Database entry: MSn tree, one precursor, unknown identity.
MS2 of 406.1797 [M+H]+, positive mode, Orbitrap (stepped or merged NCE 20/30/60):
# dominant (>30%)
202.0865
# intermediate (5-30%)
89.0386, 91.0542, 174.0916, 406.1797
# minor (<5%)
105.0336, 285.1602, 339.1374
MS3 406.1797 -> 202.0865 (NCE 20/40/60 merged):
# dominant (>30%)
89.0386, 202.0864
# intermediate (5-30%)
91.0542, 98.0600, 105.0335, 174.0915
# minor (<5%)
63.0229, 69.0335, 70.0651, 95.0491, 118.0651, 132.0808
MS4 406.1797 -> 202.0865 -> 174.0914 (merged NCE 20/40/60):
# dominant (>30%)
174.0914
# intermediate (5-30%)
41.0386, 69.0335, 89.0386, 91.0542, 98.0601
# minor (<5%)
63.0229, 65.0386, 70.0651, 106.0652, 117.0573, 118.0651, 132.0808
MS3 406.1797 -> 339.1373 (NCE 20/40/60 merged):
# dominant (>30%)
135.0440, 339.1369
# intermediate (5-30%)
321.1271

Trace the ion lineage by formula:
C20H28N3O4S+ -(C8H16N2O2S)-> C12H12NO2+ -(CO)-> C11H12NO+
FORMULA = C20H27N3O4S
SMILES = O=C1CCCN1Cc1ccc(C(=O)N2CCCC(N3CCCS3(=O)=O)C2)cc1
